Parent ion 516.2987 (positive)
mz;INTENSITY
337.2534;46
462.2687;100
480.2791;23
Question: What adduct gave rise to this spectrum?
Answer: [M+H]+
Question: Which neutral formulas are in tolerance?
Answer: C26H45NO7S (-0.5 ppm), C21H44Cl2FN7O2 (-0.6 ppm), C18H40F2N9O4P (+1.0 ppm), C23H46FNO8S (-2.7 ppm), C23H44ClF2N3O5 (-4.5 ppm); 73 CHNOPSFCl formulas within 5 ppm
Question: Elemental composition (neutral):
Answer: C26H45NO7S
Question: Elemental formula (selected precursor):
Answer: C26H46NO7S+
Question: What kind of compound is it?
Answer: Lipids and lipid-like molecules > Steroids and steroid derivatives
Question: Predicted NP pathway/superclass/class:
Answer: Terpenoids; Steroids
Question: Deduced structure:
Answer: CC(CCC(=O)NCCS(=O)(=O)O)C1CCC2C3C(O)CC4CC(O)CCC4(C)C3CC(O)C12C
Question: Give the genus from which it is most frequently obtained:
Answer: Homo
Question: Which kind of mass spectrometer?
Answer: Orbitrap ID-X
Question: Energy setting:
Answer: 15% (normalized)
